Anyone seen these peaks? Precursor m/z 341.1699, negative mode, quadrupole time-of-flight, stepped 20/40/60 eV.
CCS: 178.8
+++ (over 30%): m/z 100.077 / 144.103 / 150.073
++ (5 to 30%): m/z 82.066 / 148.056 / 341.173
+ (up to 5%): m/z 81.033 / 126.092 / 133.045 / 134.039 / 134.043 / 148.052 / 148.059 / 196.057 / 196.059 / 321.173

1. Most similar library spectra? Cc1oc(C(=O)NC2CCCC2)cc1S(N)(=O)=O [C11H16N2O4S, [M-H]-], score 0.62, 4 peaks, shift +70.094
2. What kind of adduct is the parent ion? [M-H]-
3. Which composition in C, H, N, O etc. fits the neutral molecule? C17H24F2N2O3
4. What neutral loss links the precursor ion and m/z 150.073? C8H14FNO3
5. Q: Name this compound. N-[2-(2,4-difluorophenyl)propyl]-3-(2-hydroxypropyl)morpholine-4-carboxamide
6. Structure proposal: CC(O)CC1COCCN1C(=O)NCC(C)c1ccc(F)cc1F
